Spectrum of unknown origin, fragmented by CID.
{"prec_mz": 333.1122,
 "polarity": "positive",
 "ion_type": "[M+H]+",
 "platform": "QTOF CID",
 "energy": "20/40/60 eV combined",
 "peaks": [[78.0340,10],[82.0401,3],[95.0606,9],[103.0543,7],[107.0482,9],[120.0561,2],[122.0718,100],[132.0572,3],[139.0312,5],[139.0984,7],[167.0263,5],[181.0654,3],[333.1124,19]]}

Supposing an [M+H]+ ion, M works out to 333.1122 - 1.0073 = 332.1049 Da.
10 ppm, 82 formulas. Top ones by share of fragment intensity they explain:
C9H17ClN10S +0.7 ppm, 100%
C11H14F2N6O4 +1.4 ppm, 100%
C16H17ClN4O2 +2.8 ppm, 100%
No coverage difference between C16H17ClN4O2 and C9H17ClN10S was observed; formula = C16H17ClN4O2 (+2.8 ppm, RDBE 10).
Proposed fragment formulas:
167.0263 C9H8ClO+, loss of C7H10N4O
139.0984 C6H11N4+, loss of C10H7ClO2
139.0312 C8H8Cl+, loss of C8H10N4O2
122.0718 C6H8N3+, loss of C10H10ClNO2
107.0482 C7H7O+, loss of C9H11ClN4O
103.0543 C8H7+, loss of C8H11ClN4O2
78.0340 C5H4N+, loss of C11H14ClN3O2
Cleavage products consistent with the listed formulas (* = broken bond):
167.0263 *C1COc2ccc(Cl)cc2C1
139.0984 *NC1(c2nnc[nH]2)CCC1
122.0718 *C1(c2nnc[nH]2)CCC1
Output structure O=C(NC1(c2nnc[nH]2)CCC1)C1COc2ccc(Cl)cc2C1, formula C16H17ClN4O2.
Isomers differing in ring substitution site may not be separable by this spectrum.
